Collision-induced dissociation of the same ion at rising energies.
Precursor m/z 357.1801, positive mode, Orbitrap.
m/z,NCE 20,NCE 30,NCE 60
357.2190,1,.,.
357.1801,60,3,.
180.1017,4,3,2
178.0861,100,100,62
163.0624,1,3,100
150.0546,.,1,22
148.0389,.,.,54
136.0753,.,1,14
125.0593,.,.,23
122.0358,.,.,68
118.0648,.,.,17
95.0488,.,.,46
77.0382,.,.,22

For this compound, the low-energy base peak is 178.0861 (C10H12NO2+) and the high-energy base peak is 163.0624 (C9H9NO2+).
ADDUCT: [M+H]+
FRAGMENTS: 178.0861 C10H12NO2+; 163.0624 C9H9NO2+; 136.0753 C8H10NO+; 125.0593 C7H9O2+; 122.0358 C7H6O2+; 118.0648 C8H8N+; 95.0488 C6H7O+; 77.0382 C6H5+
FORMULA: C20H24N2O4
SMILES: COc1ccc(C(C)=NN=C(C)c2ccc(OC)cc2OC)c(OC)c1
